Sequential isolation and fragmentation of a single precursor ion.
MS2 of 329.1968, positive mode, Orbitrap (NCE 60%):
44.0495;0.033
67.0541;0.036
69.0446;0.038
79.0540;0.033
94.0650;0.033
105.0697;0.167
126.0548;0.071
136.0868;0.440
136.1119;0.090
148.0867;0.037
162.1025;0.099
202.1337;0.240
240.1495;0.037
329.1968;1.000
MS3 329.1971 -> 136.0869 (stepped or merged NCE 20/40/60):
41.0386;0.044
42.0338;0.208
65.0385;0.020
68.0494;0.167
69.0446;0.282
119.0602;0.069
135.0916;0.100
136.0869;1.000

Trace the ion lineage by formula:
C18H25N4O2+ -(C11H15NO2)-> C7H10N3+
Adduct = [M+H]+
Formula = C18H24N4O2
Smiles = CN1CC2(CC3CCC(C2)N3c2ccnc(C3CC3)n2)OCC1=O
